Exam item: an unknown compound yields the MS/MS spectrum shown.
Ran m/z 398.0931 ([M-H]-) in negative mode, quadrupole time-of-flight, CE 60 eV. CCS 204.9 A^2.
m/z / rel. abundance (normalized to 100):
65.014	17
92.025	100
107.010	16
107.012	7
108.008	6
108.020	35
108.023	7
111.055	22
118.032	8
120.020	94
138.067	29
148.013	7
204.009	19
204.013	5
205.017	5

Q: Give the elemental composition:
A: C18H17N5O4S
Q: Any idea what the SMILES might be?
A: CN(C)C(=O)Cn1cc(NC(=O)c2cnc(-c3ccc4c(c3)OCO4)s2)cn1
Q: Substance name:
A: 2-(1,3-dioxaindan-5-yl)-N-{1-[(dimethylcarbamoyl)methyl]-1H-pyrazol-4-yl}-1,3-thiazole-5-carboxamide
